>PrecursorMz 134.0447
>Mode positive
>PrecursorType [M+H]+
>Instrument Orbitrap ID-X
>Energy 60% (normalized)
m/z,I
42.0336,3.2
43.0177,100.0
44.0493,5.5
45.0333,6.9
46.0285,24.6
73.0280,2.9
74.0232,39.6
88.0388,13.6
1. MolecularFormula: C4H7NO4
2. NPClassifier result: Amino acids and Peptides; Small peptides; Aminoacids
3. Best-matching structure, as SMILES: NC(CC(=O)O)C(=O)O
4. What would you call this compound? L-aspartic acid
